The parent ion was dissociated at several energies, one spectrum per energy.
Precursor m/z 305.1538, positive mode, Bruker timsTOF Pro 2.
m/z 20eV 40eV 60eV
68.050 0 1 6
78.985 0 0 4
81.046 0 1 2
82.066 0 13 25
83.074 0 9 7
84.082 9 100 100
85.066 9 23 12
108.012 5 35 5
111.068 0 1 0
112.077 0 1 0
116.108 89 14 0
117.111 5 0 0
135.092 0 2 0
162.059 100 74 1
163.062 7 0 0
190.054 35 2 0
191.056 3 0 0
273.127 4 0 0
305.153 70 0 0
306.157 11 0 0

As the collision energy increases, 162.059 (C6H12NO2S+) gives way to 84.082 (C5H10N+) as the dominant ion.
{"adduct": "[M+H]+", "fragments": "190.054 C7H12NO3S+, 162.059 C6H12NO2S+, 116.108 C6H14NO+, 108.012 C2H6NO2S+, 85.066 C5H9O+, 84.082 C5H10N+, 82.066 C5H8N+", "formula": "C13H24N2O4S", "smiles": "COC1CC(N(C)C(=O)C2CCN(S(C)(=O)=O)CC2)C1"}
